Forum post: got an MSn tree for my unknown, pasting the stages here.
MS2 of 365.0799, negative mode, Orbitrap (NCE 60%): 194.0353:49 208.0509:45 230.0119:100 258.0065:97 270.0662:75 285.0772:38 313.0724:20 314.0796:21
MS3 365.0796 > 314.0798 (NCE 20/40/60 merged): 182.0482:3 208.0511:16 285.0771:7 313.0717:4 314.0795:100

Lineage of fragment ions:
C19H14ClN4O2- -(CH4Cl)-> C18H10N4O2-
Adduct: [M-H]-
Formula: C19H15ClN4O2
Class: Indoles and derivatives / Pyridoindoles
Smiles: COc1c(Cl)cc2c([nH]c3cnccc32)c1NC(=O)c1cccnc1C
